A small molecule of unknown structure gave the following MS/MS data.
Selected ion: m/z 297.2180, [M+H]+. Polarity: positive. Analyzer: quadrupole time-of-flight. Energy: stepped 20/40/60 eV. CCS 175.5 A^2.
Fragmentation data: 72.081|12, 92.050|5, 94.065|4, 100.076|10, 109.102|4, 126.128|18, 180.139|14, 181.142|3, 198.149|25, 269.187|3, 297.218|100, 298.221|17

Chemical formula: C16H28N2O3. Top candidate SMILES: CC1(C)CC(O)CCN(C(=O)C2CN(C3CCOC3)C2)C1.
